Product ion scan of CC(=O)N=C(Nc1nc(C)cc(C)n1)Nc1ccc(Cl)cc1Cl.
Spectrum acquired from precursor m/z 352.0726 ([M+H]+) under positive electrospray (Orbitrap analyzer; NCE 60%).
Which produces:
**+++ [above 30% of base peak]** 124.0863 [C6H10N3+], 125.0703, 149.0816 [C7H9N4+], 293.0354 [C13H11Cl2N4+]
**++ [5-30%]** 66.0334, 67.0286 [C3H3N2+], 107.0598 [C6H7N2+]
**+ [below 5%]** 42.0336 [C2H4N+], 80.0487, 82.0647, 186.9823 [C7H5Cl2N2+], 292.9973
